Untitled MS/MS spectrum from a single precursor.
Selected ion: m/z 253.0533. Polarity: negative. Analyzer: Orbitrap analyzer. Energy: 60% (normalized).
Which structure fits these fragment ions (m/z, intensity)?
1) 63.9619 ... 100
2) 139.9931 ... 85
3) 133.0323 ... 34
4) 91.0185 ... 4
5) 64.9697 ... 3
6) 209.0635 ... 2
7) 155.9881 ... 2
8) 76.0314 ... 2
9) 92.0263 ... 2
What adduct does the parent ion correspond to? [M-H]-. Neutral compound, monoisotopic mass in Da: 254.0613. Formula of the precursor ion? C12H13O4S-. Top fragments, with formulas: 139.9931 C6H4O2S-, 133.0323 C5H9O2S-, 91.0185 C6H3O-, 64.9697 HO2S-, 63.9619 O2S-. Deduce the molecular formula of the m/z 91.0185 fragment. C6H3O-. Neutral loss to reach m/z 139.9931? C6H9O2. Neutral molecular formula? C12H14O4S. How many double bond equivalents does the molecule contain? 6. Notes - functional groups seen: carboxylic acid; benzene ring. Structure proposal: O=C(O)c1ccc(S(=O)(=O)C2CCCC2)cc1.
